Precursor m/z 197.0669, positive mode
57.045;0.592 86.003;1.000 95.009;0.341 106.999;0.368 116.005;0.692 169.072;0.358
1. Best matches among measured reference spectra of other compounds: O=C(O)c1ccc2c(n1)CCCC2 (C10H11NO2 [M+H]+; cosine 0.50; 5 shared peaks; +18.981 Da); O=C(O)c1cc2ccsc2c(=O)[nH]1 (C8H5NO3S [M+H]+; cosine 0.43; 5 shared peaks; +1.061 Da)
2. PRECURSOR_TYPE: [M+H]+
3. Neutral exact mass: 196.0596
4. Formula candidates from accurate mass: C7H8N4O3 (-0.1 ppm), C5H10F2N4S (+1.0 ppm), C7H16O2S2 (+2.3 ppm)
5. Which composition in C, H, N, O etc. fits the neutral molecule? C7H8N4O3
6. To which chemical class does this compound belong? Purines and purine derivatives
7. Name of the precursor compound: 1,3-Dimethyluric acid
8. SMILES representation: c12[nH]c(=O)[nH]c1n(C)c(=O)n(C)c2=O
9. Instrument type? Orbitrap ID-X
10. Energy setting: NCE 45
